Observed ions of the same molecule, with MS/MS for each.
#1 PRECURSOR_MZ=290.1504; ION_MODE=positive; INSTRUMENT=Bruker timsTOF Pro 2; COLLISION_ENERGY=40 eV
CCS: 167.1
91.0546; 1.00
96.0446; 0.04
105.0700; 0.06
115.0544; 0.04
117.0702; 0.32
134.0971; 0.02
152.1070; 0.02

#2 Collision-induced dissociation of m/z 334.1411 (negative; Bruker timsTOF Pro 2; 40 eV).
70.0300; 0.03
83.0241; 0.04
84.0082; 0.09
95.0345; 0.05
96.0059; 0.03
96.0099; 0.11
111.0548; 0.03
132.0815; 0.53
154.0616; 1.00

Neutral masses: 289.1431 from 290.1504 as [M+H]+, 289.1429 from 334.1411 as [M+HCOO]-.
Molecular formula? C15H19N3O3. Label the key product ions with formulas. from the [M+HCOO]- precursor, 154.0616 C6H8N3O2-, 132.0815 C9H10N-, 96.0099 C4H2NO2-, 84.0082 C3H2NO2-, 83.0241 C3H3N2O-. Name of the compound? 1-[(2S)-1-hydroxy-3-phenylpropan-2-yl]-3-[(3-methyl-1,2-oxazol-5-yl)methyl]urea. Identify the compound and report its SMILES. Cc1cc(CNC(=O)NC(CO)Cc2ccccc2)on1.
